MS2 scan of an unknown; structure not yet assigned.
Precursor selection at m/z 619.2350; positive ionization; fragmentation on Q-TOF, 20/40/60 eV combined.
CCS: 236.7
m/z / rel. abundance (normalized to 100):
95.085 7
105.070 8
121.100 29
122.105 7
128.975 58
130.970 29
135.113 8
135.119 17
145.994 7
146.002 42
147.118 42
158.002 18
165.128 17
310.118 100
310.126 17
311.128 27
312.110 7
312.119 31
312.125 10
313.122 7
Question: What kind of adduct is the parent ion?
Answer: [2M+H]+
Question: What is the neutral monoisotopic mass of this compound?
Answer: 309.1132
Question: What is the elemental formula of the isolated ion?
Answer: C32H41Cl2N2O6+
Question: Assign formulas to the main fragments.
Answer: 165.128 C11H17O+, 158.002 C6H5ClNO2+, 147.118 C11H15+, 146.002 C5H5ClNO2+, 128.975 C5H2ClO2+
Question: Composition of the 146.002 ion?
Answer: C5H5ClNO2+
Question: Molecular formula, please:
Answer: C16H20ClNO3
Question: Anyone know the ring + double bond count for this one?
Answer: 7
Question: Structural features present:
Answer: amide; furan; aryl chloride
Question: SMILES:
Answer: O=C(c1ccoc1Cl)N1CC2(CCC2)C1C1CCOCC1
